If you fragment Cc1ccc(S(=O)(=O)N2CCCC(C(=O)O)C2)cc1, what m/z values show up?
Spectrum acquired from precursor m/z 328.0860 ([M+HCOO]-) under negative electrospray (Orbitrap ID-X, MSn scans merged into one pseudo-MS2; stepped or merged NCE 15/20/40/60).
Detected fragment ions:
+ [below 5%]: 64.970 [HO2S-],91.055 [C7H7-]
++ [5-30%]: 63.962 [O2S-],106.066,170.028 [C7H8NO2S-]
+++ [above 30% of base peak]: 155.017 [C7H7O2S-],238.090 [C12H16NO2S-],282.080 [C13H16NO4S-]
